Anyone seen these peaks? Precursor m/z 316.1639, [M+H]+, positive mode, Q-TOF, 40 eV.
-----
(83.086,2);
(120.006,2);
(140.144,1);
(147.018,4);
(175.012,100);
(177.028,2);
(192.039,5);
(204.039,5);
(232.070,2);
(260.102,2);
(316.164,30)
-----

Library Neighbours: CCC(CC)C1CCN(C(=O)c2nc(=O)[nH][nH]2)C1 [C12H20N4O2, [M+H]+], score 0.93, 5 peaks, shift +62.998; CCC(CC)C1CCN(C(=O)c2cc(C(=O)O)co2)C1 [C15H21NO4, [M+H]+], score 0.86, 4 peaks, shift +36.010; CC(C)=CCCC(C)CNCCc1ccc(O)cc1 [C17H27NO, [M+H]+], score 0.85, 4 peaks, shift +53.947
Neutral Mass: 315.1558
Formula: C15H20F3N3O
Rdbe: 6
Smiles: CC(C)(C)C1CCCN(C(=O)c2cnc(C(F)(F)F)nc2)C1
